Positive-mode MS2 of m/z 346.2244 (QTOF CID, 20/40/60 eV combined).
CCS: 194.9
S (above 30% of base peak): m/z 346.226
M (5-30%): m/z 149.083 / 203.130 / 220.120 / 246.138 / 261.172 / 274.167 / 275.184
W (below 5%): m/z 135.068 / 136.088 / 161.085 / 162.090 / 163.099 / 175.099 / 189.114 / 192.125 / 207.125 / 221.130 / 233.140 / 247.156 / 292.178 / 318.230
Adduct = [M+H]+
Formula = C18H27N5O2
Smiles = CN1CCN(c2cc(N3CCC(OC4CCC4)CC3)ncn2)CC1=O
